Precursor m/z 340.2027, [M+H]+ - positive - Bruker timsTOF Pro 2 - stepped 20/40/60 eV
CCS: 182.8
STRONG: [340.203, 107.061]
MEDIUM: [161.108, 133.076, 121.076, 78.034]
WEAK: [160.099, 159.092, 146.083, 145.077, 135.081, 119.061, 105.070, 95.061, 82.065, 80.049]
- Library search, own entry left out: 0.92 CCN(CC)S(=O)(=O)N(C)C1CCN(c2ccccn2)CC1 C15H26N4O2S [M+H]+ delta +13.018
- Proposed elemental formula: C20H25N3O2
- Best-matching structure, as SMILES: Cc1ccc(C)c(OCC(=O)NC2CCN(c3ccccn3)CC2)c1
- What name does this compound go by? 2-(2,5-dimethylphenoxy)-N-[1-(pyridin-2-yl)piperidin-4-yl]acetamide
